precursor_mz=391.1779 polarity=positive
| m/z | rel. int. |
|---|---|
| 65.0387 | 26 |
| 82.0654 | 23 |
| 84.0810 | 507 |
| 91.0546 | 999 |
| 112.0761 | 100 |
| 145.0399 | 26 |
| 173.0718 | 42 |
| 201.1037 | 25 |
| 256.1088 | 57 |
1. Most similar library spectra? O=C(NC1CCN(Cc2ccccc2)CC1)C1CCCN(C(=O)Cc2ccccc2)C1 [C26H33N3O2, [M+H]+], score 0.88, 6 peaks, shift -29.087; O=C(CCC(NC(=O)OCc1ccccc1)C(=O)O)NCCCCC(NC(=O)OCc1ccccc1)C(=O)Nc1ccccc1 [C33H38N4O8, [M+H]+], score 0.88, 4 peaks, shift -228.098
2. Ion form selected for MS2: [M+H]+
3. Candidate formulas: C13H27N8O2PS (-2.3 ppm), C22H22N4O3 (+3.7 ppm), C18H34Cl2F2S (-5.2 ppm); 109 CHNOPSFCl formulas within 10 ppm
4. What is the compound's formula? C22H22N4O3
5. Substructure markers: 91.0546 = benzyl/tropylium; 84.0810 = tetrahydropyridinium (piperidine type)
6. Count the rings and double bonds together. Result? 14
7. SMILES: NC(=O)c1ccc(-c2noc(C3CCCN(C(=O)Cc4ccccc4)C3)n2)cc1
8. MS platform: Bruker timsTOF Pro 2
9. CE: 60 eV
10. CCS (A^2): 190.3
